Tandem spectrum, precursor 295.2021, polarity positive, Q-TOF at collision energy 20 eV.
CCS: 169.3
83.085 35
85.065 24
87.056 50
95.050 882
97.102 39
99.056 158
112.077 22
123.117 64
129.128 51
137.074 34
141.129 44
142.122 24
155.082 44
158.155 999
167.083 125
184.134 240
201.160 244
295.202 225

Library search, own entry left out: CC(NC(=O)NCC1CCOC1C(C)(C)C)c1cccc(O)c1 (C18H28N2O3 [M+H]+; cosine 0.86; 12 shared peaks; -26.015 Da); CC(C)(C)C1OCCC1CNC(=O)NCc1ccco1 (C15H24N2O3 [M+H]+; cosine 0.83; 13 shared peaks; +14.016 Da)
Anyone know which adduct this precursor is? [M+H]+
Monoisotopic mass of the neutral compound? 294.1943
Assigned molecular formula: C16H26N2O3
Determine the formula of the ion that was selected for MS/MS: C16H27N2O3+
Main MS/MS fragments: 201.160 C10H21N2O2+, 184.134 C10H18NO2+, 167.083 C8H11N2O2+, 158.155 C9H20NO+, 129.128 C8H17O+, 123.117 C9H15+, 99.056 C4H7N2O+, 95.050 C6H7O+
What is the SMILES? CC(NC(=O)NCC1CCOC1C(C)(C)C)c1ccco1
